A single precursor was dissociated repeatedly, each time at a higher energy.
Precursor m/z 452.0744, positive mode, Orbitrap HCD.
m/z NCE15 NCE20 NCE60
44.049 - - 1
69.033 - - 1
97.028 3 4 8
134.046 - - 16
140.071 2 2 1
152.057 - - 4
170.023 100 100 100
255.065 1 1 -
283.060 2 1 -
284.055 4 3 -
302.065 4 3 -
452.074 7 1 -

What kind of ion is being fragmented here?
[M+H]+
Empirical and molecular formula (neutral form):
C13H18ClN7O7S
What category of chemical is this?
Purine nucleosides
Any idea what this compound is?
Ascamycin
SMILES:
OC1C(COS(=O)(=O)NC(=O)C(C)N)OC(n2cnc3c(N)nc(Cl)nc32)C1O
Which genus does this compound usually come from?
Streptomyces
